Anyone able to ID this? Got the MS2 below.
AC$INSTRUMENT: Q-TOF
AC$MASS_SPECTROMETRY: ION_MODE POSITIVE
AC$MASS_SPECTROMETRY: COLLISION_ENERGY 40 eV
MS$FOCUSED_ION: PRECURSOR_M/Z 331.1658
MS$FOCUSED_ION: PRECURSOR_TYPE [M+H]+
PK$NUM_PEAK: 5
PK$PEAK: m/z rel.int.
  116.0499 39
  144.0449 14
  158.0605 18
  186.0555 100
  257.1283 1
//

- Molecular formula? C18H22N2O4
- What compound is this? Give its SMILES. CCOC(=O)C(C)(C)N(C)C(=O)c1nc(-c2ccccc2)oc1C
- Name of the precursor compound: ethyl 2-methyl-2-[N-methyl-1-(5-methyl-2-phenyl-1,3-oxazol-4-yl)formamido]propanoate
